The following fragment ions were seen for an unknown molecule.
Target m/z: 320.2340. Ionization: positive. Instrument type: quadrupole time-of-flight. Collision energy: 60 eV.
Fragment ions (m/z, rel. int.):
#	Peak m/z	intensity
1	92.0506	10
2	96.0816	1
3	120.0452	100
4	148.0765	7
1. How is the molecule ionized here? [M+H]+
2. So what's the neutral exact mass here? 319.2260
3. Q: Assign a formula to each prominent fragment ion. 148.0765 C9H10NO+, 120.0452 C7H6NO+, 92.0506 C6H6N+
4. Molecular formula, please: C18H29N3O2
5. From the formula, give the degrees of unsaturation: 6
6. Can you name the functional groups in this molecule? amide, alcohol, tertiary amine, piperidine
7. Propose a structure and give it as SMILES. CC(C)N1CCC(O)(CNC(=O)c2cc[nH]c2C2CCC2)CC1
